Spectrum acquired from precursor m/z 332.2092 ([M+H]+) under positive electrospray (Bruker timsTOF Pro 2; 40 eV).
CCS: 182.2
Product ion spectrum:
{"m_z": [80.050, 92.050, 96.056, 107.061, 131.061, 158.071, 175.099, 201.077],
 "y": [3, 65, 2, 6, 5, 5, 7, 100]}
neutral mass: 331.2008
precursor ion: C17H26N5O2+
formula: C17H25N5O2
rdbe: 8
name: 3-(2-hydroxy-2,3-dimethylpentyl)-1-{1-[(pyridin-2-yl)methyl]-1H-pyrazol-5-yl}urea
smiles: C(=O)(NCC(C)(O)C(C)CC)Nc1ccnn1Cc1ccccn1
